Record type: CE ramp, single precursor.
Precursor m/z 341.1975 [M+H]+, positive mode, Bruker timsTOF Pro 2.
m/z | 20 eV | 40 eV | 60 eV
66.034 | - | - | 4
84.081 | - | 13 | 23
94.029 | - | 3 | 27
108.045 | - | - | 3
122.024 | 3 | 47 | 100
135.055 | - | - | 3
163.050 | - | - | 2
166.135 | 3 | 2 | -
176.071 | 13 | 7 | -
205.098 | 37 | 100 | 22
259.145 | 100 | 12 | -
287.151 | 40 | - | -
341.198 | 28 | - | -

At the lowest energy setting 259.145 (C15H19N2O2+) is the base peak; at the highest, 122.024 (C6H4NO2+) is.
FRAGMENTS: 287.151 C15H19N4O2+; 259.145 C15H19N2O2+; 205.098 C11H13N2O2+; 176.071 C10H10NO2+; 122.024 C6H4NO2+; 94.029 C5H4NO+; 84.081 C5H10N+
FORMULA: C19H24N4O2
SMILES: Cc1cnn(CC2CCCN2C(=O)c2ccc(OCC3CC3)nc2)c1
